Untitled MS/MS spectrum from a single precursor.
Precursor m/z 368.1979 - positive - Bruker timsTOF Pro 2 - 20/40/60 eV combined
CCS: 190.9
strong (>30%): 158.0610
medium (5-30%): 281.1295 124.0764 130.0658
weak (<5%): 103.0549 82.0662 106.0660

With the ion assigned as [M+H]+, the free molecule has mass 368.1979 - 1.0073 = 367.1906.
Even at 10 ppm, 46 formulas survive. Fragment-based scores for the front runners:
C21H25N3O3 +2.8 ppm, 99%
C16H26ClN7O +5.1 ppm, 99%
C15H26N7O2P +5.6 ppm, 99%
C14H22FN9O2 +7.0 ppm, 99%
Tie-break: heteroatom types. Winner C21H25N3O3 (+2.8 ppm, RDBE 11); runner-up C16H26ClN7O needs more element kinds.
Here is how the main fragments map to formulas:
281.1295 C17H17N2O2+, loss of morpholine (C4H9NO)
158.0610 C10H8NO+, loss of C11H18N2O2
130.0658 C9H8N+, loss of C12H18N2O3; indolylmethyl (quinolinium)
124.0764 C7H10NO+, loss of C14H16N2O2
The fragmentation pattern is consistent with Cc1ccc(C(CNC(=O)c2c(C)[nH]c3ccccc23)N2CCOCC2)o1, formula C21H25N3O3.
